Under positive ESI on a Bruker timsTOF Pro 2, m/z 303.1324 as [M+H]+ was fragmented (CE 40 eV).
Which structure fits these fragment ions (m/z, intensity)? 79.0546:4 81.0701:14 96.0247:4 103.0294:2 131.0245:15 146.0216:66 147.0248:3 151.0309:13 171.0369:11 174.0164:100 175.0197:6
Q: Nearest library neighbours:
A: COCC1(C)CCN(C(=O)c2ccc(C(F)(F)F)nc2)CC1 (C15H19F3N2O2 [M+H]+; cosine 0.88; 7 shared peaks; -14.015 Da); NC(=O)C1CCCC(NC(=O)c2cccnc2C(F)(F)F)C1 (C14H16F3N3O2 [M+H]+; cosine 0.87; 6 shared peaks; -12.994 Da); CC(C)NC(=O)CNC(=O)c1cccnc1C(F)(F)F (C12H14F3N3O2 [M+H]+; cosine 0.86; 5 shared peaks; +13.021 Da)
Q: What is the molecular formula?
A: C14H17F3N2O2
Q: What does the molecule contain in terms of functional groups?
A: amide; methoxy; pyridine; trifluoromethyl
Q: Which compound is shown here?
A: N-(3-methoxycyclohexyl)-2-(trifluoromethyl)pyridine-3-carboxamide
Q: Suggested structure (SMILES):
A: FC(F)(F)c1ncccc1C(=O)NC1CCCC(OC)C1
